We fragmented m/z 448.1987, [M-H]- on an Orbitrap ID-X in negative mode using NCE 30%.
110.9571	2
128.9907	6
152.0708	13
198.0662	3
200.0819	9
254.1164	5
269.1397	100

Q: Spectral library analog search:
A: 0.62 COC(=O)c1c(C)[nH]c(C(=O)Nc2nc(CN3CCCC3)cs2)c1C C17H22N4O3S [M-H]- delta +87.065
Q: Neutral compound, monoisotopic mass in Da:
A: 449.2063
Q: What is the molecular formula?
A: C24H27N5O4
Q: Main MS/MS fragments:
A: 269.1397 C15H17N4O-
Q: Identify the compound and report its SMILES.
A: COc1ccc(-c2ccc(N3CCN(C(=O)Nc4cc(OC)cc(OC)c4)CC3)nn2)cc1
